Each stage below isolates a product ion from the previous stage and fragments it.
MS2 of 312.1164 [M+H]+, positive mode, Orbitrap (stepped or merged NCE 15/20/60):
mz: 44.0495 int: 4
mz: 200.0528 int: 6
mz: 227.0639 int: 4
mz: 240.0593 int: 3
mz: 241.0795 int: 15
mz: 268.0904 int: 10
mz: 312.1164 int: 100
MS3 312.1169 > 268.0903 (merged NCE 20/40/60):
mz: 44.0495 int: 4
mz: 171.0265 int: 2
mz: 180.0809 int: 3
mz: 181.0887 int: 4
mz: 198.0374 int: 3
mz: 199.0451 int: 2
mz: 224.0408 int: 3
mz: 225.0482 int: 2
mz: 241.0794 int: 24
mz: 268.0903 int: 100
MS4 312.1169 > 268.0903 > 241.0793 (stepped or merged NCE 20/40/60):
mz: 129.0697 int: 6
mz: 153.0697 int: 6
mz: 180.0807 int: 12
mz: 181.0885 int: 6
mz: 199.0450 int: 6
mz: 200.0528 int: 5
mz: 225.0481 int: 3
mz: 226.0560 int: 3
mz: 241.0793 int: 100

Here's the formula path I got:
C17H18N3OS+ -(C2H4O)-> C15H14N3S+ -(CHN)-> C14H13N2S+
formula: C17H17N3OS
name: 4-{6-methyl-5-phenylthieno[2,3-d]pyrimidin-4-yl}morpholine
smiles: Cc1sc2ncnc(N3CCOCC3)c2c1-c1ccccc1
